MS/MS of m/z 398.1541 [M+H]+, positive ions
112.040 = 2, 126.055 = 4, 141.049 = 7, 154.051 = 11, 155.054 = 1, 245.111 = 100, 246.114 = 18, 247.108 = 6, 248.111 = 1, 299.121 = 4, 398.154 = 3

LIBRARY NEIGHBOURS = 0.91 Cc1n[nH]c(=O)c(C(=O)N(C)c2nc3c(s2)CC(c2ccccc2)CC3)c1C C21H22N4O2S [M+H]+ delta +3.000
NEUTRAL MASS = 397.1460
CANDIDATE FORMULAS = C21H23N3O3S (+2.0 ppm), C13H27N5O5S2 (+3.7 ppm), C10H25F2N5O7S (+6.4 ppm), C10H20F5N7O4 (-7.2 ppm); 118 CHNOPSFCl formulas within 10 ppm
FORMULA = C21H23N3O3S
SMILES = CN(C(=O)CCN1C(=O)CCC1=O)c1nc2c(s1)CC(c1ccccc1)CC2
NAME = 3-(2,5-dioxopyrrolidin-1-yl)-N-methyl-N-(6-phenyl-4,5,6,7-tetrahydro-1,3-benzothiazol-2-yl)propanamide
INSTRUMENT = Bruker timsTOF Pro 2
COLLISION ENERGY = 40 eV
CCS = 198.9
